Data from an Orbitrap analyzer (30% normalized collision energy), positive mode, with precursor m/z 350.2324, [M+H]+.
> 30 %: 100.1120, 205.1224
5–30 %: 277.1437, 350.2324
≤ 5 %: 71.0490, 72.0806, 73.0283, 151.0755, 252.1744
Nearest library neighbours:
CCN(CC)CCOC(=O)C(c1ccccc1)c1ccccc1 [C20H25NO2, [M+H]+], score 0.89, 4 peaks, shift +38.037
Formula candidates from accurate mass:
C18H33F2NOS (+0.1 ppm), C20H31NO4 (-0.5 ppm), C13H31N7O2S (-2.5 ppm), C21H32FNS (+3.4 ppm); 10 CHNOPSFCl formulas within 5 ppm
Which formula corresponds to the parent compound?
C20H31NO4
Which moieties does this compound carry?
ester; methoxy; tertiary amine; benzene ring
Deduced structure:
CCN(CC)CCOC(=O)C1(c2ccc(OC)c(OC)c2)CCCC1
